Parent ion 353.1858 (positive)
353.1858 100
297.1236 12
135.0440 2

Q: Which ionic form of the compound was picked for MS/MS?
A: [M+H]+
Q: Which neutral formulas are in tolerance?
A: C21H24N2O3 (-0.5 ppm), C11H22F2N8O3 (+0.7 ppm), C12H26FN6O3P (-0.8 ppm), C15H25N6O2P (+2.5 ppm), C21H27ClF2 (+4.5 ppm); 21 CHNOPSFCl formulas within 5 ppm
Q: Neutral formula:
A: C21H24N2O3
Q: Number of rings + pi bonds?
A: 11
Q: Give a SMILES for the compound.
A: COc1cccc(C(=O)Nc2ccc3c(c2)CCC(=O)N3CC(C)C)c1
Q: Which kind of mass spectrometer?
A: Orbitrap ID-X
Q: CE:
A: NCE 20%
